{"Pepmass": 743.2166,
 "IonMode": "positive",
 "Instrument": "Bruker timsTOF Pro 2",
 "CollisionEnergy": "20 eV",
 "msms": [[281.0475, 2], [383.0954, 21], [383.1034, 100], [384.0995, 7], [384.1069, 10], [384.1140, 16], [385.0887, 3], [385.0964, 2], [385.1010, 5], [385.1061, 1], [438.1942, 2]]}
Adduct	[2M+Na]+
Formula	C18H20N2O4S
Fragments	383.1034 C18H20N2NaO4S+
